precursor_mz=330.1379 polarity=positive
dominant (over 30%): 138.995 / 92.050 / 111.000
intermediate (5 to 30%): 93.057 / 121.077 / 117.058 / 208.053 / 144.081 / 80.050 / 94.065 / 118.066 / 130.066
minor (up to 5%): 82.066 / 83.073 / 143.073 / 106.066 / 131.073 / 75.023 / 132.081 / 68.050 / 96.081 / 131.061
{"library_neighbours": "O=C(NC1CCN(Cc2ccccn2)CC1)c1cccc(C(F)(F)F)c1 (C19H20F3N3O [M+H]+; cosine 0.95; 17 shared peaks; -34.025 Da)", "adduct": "[M+H]+", "formula": "C18H20ClN3O", "smiles": "O=C(NC1CCN(Cc2ccccn2)CC1)c1cccc(Cl)c1", "instrument": "Bruker timsTOF Pro 2", "collision_energy": "60 eV", "ccs": "181.1"}
